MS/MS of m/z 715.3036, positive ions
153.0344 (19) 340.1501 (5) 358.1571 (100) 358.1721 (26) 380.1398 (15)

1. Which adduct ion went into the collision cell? [2M+H]+
2. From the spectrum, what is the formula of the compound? C19H20FN3O3
3. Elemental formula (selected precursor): C38H41F2N6O6+
4. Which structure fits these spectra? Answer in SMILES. COc1cccc(F)c1C(=O)NCC1CC(=O)N(C)C1c1ccncc1
5. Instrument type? Bruker timsTOF Pro 2
6. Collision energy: 40 eV
7. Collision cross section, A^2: 266.2
